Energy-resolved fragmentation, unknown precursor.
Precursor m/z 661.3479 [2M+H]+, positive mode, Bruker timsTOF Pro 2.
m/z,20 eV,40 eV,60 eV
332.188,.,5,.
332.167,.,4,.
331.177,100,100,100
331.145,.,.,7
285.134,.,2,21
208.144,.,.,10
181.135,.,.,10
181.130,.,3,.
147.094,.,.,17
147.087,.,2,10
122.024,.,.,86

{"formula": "C17H22N4O3", "smiles": "CCOCC1CN(C(=O)c2cncc(O)c2)CC1c1cnn(C)c1"}
